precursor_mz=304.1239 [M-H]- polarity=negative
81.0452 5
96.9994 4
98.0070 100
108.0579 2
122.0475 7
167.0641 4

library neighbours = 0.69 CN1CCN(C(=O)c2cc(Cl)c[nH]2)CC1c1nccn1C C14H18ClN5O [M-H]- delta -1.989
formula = C14H19N5OS
fragments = 167.0641 C8H11N2S-; 98.0070 C4H4NS-; 96.9994 C4H3NS-; 81.0452 C4H5N2-
smiles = Cc1csc(C(NC(=O)NCc2ccnn2C)C2CC2)n1
name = 3-[cyclopropyl(4-methyl-1,3-thiazol-2-yl)methyl]-1-[(1-methyl-1H-pyrazol-5-yl)methyl]urea
instrument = Bruker timsTOF Pro 2
collision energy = 40 eV
ccs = 176.1
